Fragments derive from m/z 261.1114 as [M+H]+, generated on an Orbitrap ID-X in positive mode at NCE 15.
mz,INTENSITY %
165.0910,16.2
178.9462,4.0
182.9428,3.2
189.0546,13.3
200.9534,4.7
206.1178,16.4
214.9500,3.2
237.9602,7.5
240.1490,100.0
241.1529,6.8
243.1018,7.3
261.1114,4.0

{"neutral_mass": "260.1049", "candidate_formulas": "C10H16F4O3 (+2.2 ppm), C15H16O4 (-2.8 ppm), C8H13FN6O3 (+3.1 ppm), C6H18FN4O4P (-3.3 ppm), C5H18Cl2N8 (+3.8 ppm); 11 CHNOPSFCl formulas within 5 ppm", "formula": "C15H16O4", "fragments": "243.1018 C15H15O3+; 189.0546 C11H9O3+", "rdbe": "8", "class": "Phenylpropanoids and polyketides / Coumarins and derivatives", "np_class": "Shikimates and Phenylpropanoids; Coumarins", "smiles": "C=C(C)C(O)Cc1c(OC)ccc2ccc(=O)oc12", "name": "Auraptenol", "reported_from": "Murraya paniculata, Cnidium monnieri and 1 more"}
